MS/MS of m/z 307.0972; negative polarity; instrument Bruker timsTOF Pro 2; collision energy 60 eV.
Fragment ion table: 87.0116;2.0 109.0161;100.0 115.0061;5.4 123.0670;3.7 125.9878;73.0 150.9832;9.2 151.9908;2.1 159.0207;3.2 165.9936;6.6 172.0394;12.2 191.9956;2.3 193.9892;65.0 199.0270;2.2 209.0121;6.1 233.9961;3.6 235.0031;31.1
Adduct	[M-H]-
Formula	C14H17ClN4O2
Smiles	c1(OC)cc(C(=O)Nc2ncnn2C(C)(C)C)ccc1Cl
